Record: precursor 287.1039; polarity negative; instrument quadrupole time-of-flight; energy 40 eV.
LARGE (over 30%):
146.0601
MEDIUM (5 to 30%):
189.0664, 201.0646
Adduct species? [M-H]-. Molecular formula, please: C15H16N2O4. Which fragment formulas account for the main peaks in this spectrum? 189.0664 C10H9N2O2-; 146.0601 C9H8NO-. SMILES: O=C1CCc2cc(C(=O)N3CCC(C(=O)O)C3)ccc2N1. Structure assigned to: 1-(2-oxo-1,2,3,4-tetrahydroquinoline-6-carbonyl)pyrrolidine-3-carboxylic acid.
